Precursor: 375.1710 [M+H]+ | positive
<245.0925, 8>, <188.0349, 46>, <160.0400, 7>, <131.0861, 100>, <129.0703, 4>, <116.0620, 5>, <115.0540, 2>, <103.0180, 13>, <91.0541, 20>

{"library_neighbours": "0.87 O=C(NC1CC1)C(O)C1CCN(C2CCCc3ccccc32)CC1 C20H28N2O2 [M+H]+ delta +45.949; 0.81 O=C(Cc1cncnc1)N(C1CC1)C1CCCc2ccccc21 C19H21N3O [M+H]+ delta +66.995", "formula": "C23H22N2O3", "precursor_ion": "C23H23N2O3+", "smiles": "CN1C(=O)c2ccc(C(=O)N(C3CC3)C3CCCc4ccccc43)cc2C1=O", "instrument": "Bruker timsTOF Pro 2", "collision_energy": "stepped 20/40/60 eV", "ccs": "191.7"}
